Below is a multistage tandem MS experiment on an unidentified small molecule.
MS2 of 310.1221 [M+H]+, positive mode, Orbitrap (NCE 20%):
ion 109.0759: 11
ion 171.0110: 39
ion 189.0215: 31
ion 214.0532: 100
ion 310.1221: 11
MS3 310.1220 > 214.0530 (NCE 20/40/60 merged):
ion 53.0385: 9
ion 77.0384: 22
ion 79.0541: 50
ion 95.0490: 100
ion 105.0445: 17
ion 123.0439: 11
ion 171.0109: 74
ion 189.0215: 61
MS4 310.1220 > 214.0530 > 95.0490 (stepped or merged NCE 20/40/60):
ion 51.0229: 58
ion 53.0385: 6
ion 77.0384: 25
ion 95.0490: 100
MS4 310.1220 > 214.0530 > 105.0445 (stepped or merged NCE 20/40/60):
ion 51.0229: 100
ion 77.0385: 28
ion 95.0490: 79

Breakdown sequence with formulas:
C14H20N3O3S+ -(C5H8N2)-> C9H12NO3S+ -(C3H5NO2S)-> C6H7O+
Question: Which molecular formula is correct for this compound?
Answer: C14H19N3O3S
Question: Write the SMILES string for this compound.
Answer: COc1ccccc1S(=O)(=O)N(C)Cc1cnn(C)c1C
